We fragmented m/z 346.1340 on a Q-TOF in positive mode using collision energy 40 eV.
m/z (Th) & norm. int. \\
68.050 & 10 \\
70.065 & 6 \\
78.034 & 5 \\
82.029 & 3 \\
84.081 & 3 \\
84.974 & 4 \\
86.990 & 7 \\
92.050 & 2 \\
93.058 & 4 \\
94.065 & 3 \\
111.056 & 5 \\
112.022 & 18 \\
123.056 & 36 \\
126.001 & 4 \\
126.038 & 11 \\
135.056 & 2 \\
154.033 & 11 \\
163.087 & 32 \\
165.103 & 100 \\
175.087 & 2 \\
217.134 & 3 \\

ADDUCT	[M+H]+
NEUTRAL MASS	345.1259
PRECURSOR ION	C16H20N5O2S+
FRAGMENTS	165.103 C9H13N2O+, 163.087 C9H11N2O+, 123.056 C6H7N2O+
DIAGNOSTIC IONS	70.065 = pyrrolinium (proline/pyrrolidine immonium)
FORMULA	C16H19N5O2S
RDBE	10
GROUPS	amide, aniline nitrogen, pyridine, pyrrolidine
SMILES	O=C(c1cnns1)N1CCC(Oc2cccnc2N2CCCC2)C1
NAME	2-(pyrrolidin-1-yl)-3-{[1-(1,2,3-thiadiazole-5-carbonyl)pyrrolidin-3-yl]oxy}pyridine
